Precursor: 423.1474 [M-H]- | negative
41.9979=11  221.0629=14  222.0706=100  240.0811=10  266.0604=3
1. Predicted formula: C22H21FN4O4
2. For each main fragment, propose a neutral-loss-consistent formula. 41.9979 CNO-
3. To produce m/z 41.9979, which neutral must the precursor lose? C21H20FN3O3
4. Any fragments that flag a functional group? 41.9979 = cyanate
5. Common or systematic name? EiM08-22274
6. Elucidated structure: NC(=O)NCCCC(NC(=O)c1cc(-c2ccc(F)cc2)nc2ccccc12)C(=O)O
7. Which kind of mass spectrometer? Orbitrap ID-X
8. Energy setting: 60% (normalized)
